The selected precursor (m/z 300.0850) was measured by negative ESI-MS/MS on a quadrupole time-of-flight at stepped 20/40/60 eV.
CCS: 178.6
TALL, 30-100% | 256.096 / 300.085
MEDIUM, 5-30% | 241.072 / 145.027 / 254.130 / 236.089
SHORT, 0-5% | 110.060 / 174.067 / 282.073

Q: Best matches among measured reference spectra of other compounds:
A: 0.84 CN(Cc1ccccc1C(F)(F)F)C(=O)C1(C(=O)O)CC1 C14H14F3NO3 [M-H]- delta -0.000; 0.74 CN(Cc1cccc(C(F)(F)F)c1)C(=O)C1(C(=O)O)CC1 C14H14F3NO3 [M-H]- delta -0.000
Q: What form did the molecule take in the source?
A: [M-H]-
Q: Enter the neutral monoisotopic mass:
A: 301.0926
Q: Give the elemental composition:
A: C14H14F3NO3
Q: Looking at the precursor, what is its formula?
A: C14H13F3NO3-
Q: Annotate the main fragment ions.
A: 256.096 C13H13F3NO-, 241.072 C12H10F3NO-, 145.027 C7H4F3-
Q: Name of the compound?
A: 2-({1-[4-(trifluoromethyl)phenyl]ethyl}carbamoyl)cyclopropane-1-carboxylic acid
Q: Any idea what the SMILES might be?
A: CC(NC(=O)C1CC1C(=O)O)c1ccc(C(F)(F)F)cc1
